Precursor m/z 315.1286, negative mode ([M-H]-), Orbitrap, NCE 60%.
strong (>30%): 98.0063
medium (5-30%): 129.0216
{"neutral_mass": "316.1358", "formula": "C16H20N4OS", "smiles": "c1ccc(N2CCC(CNC(=O)Nc3cccs3)CC2)nc1"}
